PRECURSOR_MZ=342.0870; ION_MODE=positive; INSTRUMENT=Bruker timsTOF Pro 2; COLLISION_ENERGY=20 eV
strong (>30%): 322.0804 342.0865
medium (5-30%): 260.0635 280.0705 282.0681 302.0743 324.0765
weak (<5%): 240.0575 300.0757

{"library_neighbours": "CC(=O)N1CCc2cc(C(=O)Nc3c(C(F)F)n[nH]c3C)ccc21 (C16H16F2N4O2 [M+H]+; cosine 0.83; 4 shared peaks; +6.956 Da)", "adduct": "[M+H]+", "neutral_mass": "341.0787", "candidate_formulas": "C11H13FN7O3P (-1.3 ppm), C15H12ClN7O (+1.6 ppm), C15H11F4N3O2 (+2.9 ppm), C10H12FN9O2S (-6.3 ppm), C15H17ClFN3OS (+9.5 ppm); 92 CHNOPSFCl formulas within 10 ppm", "formula": "C15H11F4N3O2", "fragments": "324.0765 C15H10F4N3O+; 322.0804 C15H11F3N3O2+; 302.0743 C15H10F2N3O2+; 282.0681 C15H9FN3O2+; 260.0635 C13H8F2N3O+", "neutral_losses": "H2O (water) to 324.0765, FH (hydrogen fluoride) to 322.0804", "smiles": "CC(=O)Nc1ccc(F)c(NC(=O)c2cccnc2C(F)(F)F)c1", "name": "N-(5-acetamido-2-fluorophenyl)-2-(trifluoromethyl)pyridine-3-carboxamide"}
